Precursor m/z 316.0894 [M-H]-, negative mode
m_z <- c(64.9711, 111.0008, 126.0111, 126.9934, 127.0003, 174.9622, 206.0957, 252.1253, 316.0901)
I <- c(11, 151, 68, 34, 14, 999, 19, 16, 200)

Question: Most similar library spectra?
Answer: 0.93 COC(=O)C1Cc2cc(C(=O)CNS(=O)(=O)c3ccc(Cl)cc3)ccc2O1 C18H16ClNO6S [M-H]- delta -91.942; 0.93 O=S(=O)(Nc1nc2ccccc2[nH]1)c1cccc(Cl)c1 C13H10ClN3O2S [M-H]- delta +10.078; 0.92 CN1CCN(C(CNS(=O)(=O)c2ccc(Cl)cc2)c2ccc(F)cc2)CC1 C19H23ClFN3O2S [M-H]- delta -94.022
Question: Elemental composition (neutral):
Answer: C13H20ClN3O2S
Question: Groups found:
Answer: tertiary amine, sulfonamide, benzene ring, piperazine, aryl chloride
Question: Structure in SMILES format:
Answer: CN1CCN(C)C(CNS(=O)(=O)c2ccc(Cl)cc2)C1
Question: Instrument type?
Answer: Bruker timsTOF Pro 2
Question: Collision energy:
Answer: 40 eV
Question: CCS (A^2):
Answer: 175.1
